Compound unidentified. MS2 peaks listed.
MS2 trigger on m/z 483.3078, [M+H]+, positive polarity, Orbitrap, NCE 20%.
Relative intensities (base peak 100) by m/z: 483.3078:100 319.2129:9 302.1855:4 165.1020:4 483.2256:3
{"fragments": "319.2129 C17H27N4O2+, 302.1855 C17H24N3O2+, 165.1020 C9H13N2O+", "formula": "C26H38N6O3", "class": "Amino acids, peptides, and analogues", "groups": "amide; guanidine; benzene ring", "smiles": "NC(=O)C(Cc1ccccc1)NC(=O)C(CCCN=C(N)N)NC(=O)C12CC3CC(CC(C3)C1)C2"}
